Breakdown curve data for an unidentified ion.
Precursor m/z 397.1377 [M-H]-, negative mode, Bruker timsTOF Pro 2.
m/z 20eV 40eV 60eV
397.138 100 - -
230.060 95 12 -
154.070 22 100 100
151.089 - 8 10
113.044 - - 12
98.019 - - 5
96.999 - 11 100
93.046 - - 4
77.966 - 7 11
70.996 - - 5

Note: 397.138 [C17H25N4O3S2-] is the top peak at low CE, replaced by 96.999 [C4H3NS-] once the energy is high.
- Identify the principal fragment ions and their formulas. 230.060 C8H12N3O3S-; 154.070 C8H12NS-; 96.999 C4H3NS-; 77.966 NO2S-
- Deduce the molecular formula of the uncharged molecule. C17H26N4O3S2
- Inferred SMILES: CC(C)(C)c1csc(CCNS(=O)(=O)c2cnn(C3CCOCC3)c2)n1
